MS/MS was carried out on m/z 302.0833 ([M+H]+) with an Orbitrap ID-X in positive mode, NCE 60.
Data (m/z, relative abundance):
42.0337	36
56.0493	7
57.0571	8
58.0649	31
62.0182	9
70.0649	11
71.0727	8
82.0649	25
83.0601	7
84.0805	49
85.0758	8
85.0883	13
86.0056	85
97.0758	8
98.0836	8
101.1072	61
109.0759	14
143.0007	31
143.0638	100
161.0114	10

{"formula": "C11H16ClN5OS", "smiles": "CN1CCN(C(=S)NC(=O)c2nn(C)cc2Cl)CC1"}
